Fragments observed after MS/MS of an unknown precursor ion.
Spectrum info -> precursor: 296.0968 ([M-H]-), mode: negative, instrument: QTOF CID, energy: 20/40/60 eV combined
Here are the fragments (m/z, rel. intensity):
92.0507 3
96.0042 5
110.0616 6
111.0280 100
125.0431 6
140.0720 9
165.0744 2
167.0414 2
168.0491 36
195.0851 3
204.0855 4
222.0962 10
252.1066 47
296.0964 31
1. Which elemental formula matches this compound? C14H19NO4S
2. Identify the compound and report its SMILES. CCc1ccc(C(=O)N(CC(=O)O)C2CCOCC2)s1
3. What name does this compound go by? 2-[1-(5-ethylthiophen-2-yl)-N-(oxan-4-yl)formamido]acetic acid
